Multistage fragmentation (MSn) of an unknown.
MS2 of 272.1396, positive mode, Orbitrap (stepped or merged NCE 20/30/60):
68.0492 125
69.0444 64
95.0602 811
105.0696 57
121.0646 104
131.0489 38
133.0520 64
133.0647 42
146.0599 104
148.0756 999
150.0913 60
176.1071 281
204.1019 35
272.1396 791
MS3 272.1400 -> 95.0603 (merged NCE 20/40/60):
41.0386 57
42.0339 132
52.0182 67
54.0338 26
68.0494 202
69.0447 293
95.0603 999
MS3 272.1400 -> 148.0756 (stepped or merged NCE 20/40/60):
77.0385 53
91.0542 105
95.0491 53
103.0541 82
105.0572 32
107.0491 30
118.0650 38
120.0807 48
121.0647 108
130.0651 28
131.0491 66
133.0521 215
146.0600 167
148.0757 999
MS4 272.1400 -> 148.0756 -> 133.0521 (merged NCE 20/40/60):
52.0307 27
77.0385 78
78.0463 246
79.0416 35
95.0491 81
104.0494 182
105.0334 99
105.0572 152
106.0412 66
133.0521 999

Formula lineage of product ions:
C15H18N3O2+ -(C10H11NO2)-> C5H7N2+
C15H18N3O2+ -(C6H8N2O)-> C9H10NO+ -(CH3)-> C8H7NO+
Adduct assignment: [M+H]+. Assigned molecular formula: C15H17N3O2. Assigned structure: CC(C(=O)N1CCc2ccc(O)cc2C1)n1cccn1.
